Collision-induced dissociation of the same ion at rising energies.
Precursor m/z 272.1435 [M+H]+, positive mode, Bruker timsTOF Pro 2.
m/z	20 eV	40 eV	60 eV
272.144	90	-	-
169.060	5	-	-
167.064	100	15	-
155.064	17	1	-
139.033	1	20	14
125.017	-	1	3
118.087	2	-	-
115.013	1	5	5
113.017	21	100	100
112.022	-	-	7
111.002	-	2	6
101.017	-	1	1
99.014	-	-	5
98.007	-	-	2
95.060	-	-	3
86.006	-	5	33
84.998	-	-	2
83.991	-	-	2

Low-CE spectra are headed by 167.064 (C8H11N2S+); high-CE spectra are headed by 113.017 (C4H5N2S+).
- Fragmentation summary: 167.064 C8H11N2S+, 155.064 C7H11N2S+, 139.033 C6H7N2S+, 113.017 C4H5N2S+, 86.006 C3H4NS+
- Formula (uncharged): C12H21N3O2S
- Candidate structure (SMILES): COCC(O)CNC1CCN(c2nccs2)CC1
